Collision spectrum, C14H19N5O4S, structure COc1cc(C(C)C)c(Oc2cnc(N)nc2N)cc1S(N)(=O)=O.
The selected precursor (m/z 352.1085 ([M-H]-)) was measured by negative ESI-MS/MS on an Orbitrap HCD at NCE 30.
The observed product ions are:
ProductMz | 256.0958 | 295.0518 | 304.0506 | 319.0744 | 320.0817 | 321.0656 | 337.0844 | 352.1077
height | 6 | 2 | 7 | 4 | 62 | 16 | 100 | 5
label | C13H12N4O2- | - | C12H10N5O3S- | C13H13N5O3S- | C13H14N5O3S- | C13H13N4O4S- | C13H15N5O4S- | C14H18N5O4S-
